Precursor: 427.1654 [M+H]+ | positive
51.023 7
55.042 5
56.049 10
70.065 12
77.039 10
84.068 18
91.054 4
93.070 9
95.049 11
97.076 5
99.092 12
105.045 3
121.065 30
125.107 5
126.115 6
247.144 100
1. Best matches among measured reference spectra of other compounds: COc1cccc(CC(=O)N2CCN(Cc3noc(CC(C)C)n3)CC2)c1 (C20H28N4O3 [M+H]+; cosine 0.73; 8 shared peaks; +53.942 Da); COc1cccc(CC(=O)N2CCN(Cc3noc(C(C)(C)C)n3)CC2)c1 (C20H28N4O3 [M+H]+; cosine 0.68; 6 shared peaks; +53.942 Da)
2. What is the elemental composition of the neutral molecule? C21H23ClN6O2
3. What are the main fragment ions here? 247.144 C14H19N2O2+; 121.065 C8H9O+; 84.068 C4H8N2+
4. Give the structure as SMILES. CC(Oc1ccccc1)C(=O)N1CCN(Cc2nnnn2-c2ccc(Cl)cc2)CC1
5. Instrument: Orbitrap ID-X, MSn scans merged into one pseudo-MS2
6. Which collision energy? stepped or merged NCE 15/20/40/60
